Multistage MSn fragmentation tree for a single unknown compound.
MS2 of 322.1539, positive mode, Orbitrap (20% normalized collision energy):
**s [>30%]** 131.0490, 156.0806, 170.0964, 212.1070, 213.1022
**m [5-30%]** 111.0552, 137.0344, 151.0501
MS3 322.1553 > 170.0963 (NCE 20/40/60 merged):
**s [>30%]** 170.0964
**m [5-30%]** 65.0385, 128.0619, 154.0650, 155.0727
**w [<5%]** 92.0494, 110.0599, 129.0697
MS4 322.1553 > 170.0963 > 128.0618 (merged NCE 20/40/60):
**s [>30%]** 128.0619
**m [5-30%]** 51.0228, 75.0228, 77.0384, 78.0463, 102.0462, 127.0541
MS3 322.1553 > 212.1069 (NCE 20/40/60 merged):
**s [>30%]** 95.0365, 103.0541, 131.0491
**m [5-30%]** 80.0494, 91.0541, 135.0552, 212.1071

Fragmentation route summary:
C19H20N3O2+ -(C7H8N2O2)-> C12H12N+ -(C2H4N)-> C10H8+
{"adduct": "[M+H]+", "formula": "C19H19N3O2", "smiles": "COc1ncccc1NC(=O)CC(c1ccccc1)n1cccc1", "name": "N-(2-methoxypyridin-3-yl)-3-phenyl-3-(1H-pyrrol-1-yl)propanamide"}
